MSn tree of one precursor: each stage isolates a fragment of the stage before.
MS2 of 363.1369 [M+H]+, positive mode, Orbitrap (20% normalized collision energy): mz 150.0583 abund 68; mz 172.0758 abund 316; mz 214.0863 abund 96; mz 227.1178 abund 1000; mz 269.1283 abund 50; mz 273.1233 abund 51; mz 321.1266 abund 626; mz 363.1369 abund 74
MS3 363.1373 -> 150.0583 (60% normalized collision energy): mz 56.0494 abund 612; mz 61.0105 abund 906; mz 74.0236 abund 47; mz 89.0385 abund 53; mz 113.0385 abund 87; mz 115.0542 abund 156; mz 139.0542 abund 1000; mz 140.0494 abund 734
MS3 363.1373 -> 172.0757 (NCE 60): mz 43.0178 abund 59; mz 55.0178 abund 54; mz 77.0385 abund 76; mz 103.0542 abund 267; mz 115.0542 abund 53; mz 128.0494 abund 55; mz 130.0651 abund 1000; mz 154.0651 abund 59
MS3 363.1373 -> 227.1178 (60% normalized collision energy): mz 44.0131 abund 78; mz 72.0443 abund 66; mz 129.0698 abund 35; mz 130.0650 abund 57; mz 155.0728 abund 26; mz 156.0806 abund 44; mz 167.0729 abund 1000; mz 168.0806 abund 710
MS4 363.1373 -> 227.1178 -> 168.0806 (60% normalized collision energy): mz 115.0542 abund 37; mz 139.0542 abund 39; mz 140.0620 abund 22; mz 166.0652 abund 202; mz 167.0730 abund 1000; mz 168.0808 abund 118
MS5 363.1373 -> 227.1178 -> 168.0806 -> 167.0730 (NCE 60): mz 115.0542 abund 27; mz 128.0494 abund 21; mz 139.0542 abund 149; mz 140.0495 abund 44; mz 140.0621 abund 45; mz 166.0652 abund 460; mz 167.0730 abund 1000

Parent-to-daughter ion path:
C18H23N2O4S+ -(C13H11NO2)-> C5H12NO2S+
C18H23N2O4S+ -(C7H13NO3S)-> C11H10NO+
C18H23N2O4S+ -(C4H8O3S)-> C14H15N2O+ -(C2H5NO)-> C12H10N+ -(H)-> C12H9N+
Which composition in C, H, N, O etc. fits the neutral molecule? C18H22N2O4S. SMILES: O=C(O)C(CCSC)NC(=O)CCn1cc(C(C)=O)c2ccccc21. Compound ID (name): (2S)-2-[3-(3-acetylindol-1-yl)propanoylamino]-4-methylsulfanylbutanoic acid.
